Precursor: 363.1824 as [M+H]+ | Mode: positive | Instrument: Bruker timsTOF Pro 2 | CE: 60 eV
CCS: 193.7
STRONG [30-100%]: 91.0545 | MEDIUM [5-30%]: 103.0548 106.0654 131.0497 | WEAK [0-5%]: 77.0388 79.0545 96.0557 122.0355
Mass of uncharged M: 362.1743. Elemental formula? C21H22N4O2. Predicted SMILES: C(=O)(CC(NC(C)=O)c1ccccc1)Nc1ccnn1Cc1ccccc1.
